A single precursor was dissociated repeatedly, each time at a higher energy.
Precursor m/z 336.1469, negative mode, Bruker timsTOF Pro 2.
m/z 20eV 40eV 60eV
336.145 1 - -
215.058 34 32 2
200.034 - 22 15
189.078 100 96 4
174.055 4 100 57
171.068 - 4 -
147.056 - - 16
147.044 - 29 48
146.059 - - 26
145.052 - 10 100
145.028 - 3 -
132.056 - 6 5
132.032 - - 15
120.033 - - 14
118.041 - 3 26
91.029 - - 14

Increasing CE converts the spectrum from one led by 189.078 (C9H9N4O-) to one led by 145.052 (C7H5N4-).
{"adduct": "[M-H]-", "fragments": "215.058 C10H7N4O2-, 200.034 C9H4N4O2-, 189.078 C9H9N4O-, 146.059 C9H8NO-, 145.052 C7H5N4-, 118.041 C6H4N3-", "formula": "C18H19N5O2", "smiles": "c1(C(=O)N(C)CC(=O)Nc2cc(C)ccc2C)ccc2nncn2c1", "name": "N-(2,5-dimethylphenyl)-2-(N-methyl-1-{[1,2,4]triazolo[4,3-a]pyridin-6-yl}formamido)acetamide"}
